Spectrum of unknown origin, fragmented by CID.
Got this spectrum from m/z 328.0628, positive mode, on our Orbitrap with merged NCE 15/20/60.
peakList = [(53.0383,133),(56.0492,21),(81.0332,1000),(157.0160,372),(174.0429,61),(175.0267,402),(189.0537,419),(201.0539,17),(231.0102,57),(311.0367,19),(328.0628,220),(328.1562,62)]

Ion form [M+H]+; neutral M computed as 328.0628 - 1.0073 = 327.0555.
Accurate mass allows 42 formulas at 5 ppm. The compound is C12H14ClN5O2S (-0.5 ppm, 8 rings plus double bonds).
Diagnostic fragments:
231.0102 C7H8ClN4OS+, loss of C5H7NO
189.0537 C6H10ClN4O+, loss of C6H5NOS
174.0429 C6H9ClN3O+, loss of C6H6N2OS
157.0160 C6H6ClN2O+, loss of C6H9N3OS
81.0332 C5H5O+, loss of C7H10ClN5OS
53.0383 C4H5+, loss of C8H10ClN5O2S
Explained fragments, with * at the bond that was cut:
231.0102 *C(=S)NNC(=O)c1nn(C)c(C)c1Cl
189.0537 *NNC(=O)c1nn(C)c(C)c1Cl
174.0429 *NC(=O)c1nn(C)c(C)c1Cl
157.0160 *C(=O)c1nn(C)c(C)c1Cl
Spectrum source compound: Cc1c(Cl)c(C(=O)NNC(=S)NCc2ccco2)nn1C, C12H14ClN5O2S.
